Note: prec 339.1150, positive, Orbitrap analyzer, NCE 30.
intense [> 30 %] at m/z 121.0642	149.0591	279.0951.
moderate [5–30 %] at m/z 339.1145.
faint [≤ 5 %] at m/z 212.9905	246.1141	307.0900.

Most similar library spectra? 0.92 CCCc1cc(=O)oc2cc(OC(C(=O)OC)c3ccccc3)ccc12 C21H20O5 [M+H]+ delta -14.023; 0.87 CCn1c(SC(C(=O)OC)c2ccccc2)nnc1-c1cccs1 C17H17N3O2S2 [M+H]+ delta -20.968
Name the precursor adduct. [M+H]+
What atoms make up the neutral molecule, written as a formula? C19H18N2O2S
Main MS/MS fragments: 279.0951 C17H15N2S+; 149.0591 C9H9O2+; 121.0642 C8H9O+
Notes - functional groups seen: ester, methoxy, nitrile, thioether, benzene ring, pyridine
SMILES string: O(C)C(=O)C(Sc1nc2c(cc1C#N)CCCC2)c1ccccc1
